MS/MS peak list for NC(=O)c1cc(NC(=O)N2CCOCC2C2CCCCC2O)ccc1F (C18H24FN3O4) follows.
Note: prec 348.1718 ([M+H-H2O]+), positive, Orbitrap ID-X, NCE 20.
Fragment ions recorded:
86.060;30 [C4H8NO+]
166.123;12 [C10H16NO+]
168.138;100 [C10H18NO+]
186.148;4 [C10H20NO2+]
224.083;6 [C10H11FN3O2+]
266.094;15 [C12H13FN3O3+]
270.054;8
348.172;56 [C18H23FN3O3+]
